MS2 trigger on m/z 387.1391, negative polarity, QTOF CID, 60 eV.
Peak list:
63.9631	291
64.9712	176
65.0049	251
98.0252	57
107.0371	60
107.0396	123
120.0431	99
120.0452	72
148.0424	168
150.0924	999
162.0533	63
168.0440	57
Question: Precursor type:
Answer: [M-H]-
Question: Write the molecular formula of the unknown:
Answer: C20H24N2O4S
Question: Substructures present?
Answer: amide; sulfonamide; benzene ring; piperidine; furan
Question: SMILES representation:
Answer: c1cccc(C2(NC(=O)c3ccc(S(=O)(=O)N4CCCCC4)o3)CCC2)c1
Question: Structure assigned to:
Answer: N-(1-phenylcyclobutyl)-5-(piperidine-1-sulfonyl)furan-2-carboxamide
